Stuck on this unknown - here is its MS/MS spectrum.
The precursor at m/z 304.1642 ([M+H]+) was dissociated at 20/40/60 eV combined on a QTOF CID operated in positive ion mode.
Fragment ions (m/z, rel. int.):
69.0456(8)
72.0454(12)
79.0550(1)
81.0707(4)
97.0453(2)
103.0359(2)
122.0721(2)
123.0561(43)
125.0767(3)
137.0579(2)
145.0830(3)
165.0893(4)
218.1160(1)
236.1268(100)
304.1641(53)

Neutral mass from [M+H]+: 304.1642 - 1.0073 = 303.1569 Da.
Elemental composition C14H20F3N3O (+3.6 ppm, RDBE 5), picked from 22 formulas within 10 ppm.
Proposed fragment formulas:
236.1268 C11H17F3NO+, loss of C3H4N2
165.0893 C8H12F3+, loss of C6H9N3O
123.0561 C6H7N2O+, loss of C8H14F3N
81.0707 C6H9+, loss of C8H12F3N3O
72.0454 C3H6NO+, loss of C11H15F3N2
69.0456 C3H5N2+, loss of C11H16F3NO
The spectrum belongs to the C14H20F3N3O compound O=C(CCn1cccn1)NC1CCCCC1CC(F)(F)F.
